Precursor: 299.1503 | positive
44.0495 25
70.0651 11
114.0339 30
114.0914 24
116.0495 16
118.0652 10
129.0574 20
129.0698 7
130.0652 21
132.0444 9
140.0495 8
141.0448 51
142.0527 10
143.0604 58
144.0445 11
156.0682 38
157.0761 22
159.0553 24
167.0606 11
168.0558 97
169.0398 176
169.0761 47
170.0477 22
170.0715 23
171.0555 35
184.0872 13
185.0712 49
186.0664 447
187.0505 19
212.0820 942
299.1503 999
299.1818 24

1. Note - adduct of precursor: [M+H]+
2. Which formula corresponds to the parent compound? C16H18N4O2
3. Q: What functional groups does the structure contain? tertiary amine, benzene ring, indole, morpholine
4. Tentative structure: O=c1c2[nH]c3ccccc3c2cnn1CCN1CCOCC1
5. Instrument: Orbitrap ID-X
6. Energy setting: stepped or merged NCE 15/20/30/60
